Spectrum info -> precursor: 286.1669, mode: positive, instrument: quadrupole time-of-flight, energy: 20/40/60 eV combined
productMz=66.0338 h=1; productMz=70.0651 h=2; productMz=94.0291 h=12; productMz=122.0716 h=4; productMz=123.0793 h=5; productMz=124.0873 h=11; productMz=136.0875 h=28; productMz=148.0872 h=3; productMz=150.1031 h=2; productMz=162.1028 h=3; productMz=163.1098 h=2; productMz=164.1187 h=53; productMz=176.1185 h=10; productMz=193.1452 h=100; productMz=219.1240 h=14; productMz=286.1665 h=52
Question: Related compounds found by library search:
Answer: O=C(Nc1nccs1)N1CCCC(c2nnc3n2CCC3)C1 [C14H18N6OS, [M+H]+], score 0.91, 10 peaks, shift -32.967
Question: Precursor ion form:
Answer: [M+H]+
Question: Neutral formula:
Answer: C15H19N5O
Question: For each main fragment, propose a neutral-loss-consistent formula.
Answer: 193.1452 C10H17N4+, 164.1187 C9H14N3+, 136.0875 C7H10N3+
Question: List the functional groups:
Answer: amide, piperidine
Question: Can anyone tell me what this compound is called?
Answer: 1-(1H-pyrrole-2-carbonyl)-3-{5H,6H,7H-pyrrolo[2,1-c][1,2,4]triazol-3-yl}piperidine
Question: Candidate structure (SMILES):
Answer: O=C(c1ccc[nH]1)N1CCCC(c2nnc3n2CCC3)C1
